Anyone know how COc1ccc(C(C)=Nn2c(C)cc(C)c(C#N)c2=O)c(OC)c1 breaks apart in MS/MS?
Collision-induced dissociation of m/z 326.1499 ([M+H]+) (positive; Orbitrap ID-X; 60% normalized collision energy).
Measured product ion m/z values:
        mass      Abund %          Ion
--------------------------------------
     122.036          100      C7H6O2+
     163.063           81     C9H9NO2+
      95.049           76       C6H7O+
     148.039           70
     178.086           38   C10H12NO2+
     105.045           25      C6H5N2+
     125.060           24      C7H9O2+
     107.013           21
      92.025           21       C6H4O+
     150.055           20
      79.054           17        C6H7+
     118.065           15       C8H8N+
